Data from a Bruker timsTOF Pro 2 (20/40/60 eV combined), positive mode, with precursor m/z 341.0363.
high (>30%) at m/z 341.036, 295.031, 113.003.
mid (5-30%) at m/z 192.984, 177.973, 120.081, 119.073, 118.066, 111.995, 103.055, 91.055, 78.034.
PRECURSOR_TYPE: [M+H]+. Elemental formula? C14H13ClN2O4S. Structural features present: carboxylic acid, sulfonamide, benzene ring, pyridine, aryl chloride. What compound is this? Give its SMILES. c1ncc(S(=O)(=O)NC(Cc2ccccc2)C(=O)O)cc1Cl.
